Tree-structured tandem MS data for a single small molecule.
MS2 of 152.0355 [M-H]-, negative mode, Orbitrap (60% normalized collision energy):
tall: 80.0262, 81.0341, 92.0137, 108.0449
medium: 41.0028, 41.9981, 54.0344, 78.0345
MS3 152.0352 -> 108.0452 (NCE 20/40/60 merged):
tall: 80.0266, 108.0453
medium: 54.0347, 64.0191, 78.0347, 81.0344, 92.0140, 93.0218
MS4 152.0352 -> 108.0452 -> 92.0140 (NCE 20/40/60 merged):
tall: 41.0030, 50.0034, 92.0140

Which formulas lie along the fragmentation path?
C7H6NO3- -(CO2)-> C6H6NO- -(CH4)-> C5H2NO-
What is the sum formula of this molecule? C7H7NO3
Structure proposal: Cn1c(C(=O)O)cccc1=O
What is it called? 1-Methyl-6-oxo-1,6-dihydropyridine-2-carboxylic acid
